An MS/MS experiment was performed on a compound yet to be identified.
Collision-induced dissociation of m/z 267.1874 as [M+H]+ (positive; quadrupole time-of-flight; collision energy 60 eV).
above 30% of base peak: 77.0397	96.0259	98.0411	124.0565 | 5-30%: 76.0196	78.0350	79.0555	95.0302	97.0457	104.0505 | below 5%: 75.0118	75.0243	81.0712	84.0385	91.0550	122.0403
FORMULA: C15H23FN2O
SMILES: CC(NCC1(C(O)C(C)C)CC1)c1cncc(F)c1
